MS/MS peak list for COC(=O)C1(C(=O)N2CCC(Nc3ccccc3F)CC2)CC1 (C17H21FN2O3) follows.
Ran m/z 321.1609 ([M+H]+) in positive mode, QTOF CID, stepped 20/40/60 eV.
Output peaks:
LARGE, > 30 %: m/z 95.0135, 127.0400 [C6H7O3+], 156.0665 [C7H10NO3+], 178.0871, 210.1132 [C11H16NO3+], 321.1613 [C17H22FN2O3+]
MEDIUM, 5–30 %: m/z 84.0812 [C5H10N+], 97.0292, 110.0603 [C6H8NO+], 150.0722 [C9H9FN+]
SMALL, ≤ 5 %: m/z 193.0780 [C10H10FN2O+], 206.0618
CCS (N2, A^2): 169.9
